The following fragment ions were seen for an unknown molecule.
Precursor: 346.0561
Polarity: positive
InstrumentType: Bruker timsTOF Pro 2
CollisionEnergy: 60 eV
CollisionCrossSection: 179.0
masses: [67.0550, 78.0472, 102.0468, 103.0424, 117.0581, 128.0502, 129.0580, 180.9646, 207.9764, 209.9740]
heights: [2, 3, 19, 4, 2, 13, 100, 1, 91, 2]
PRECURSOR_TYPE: [M+H]+
Monoisotopic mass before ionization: 345.0477
Q: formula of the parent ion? C16H17BrN3O+
What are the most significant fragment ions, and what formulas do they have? 207.9764 C9H7BrN+; 129.0580 C9H7N+; 128.0502 C9H6N+; 103.0424 C7H5N+
Deduce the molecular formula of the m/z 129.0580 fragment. C9H7N+
To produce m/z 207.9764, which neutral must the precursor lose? C7H10N2O
Anyone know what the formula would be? C16H16BrN3O
How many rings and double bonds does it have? 10
Anyone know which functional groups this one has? amide; nitrile; benzene ring; indole; aryl bromide
Tentative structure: O=C(NCc1cc2cc(Br)ccc2[nH]1)C1(C#N)CCCC1
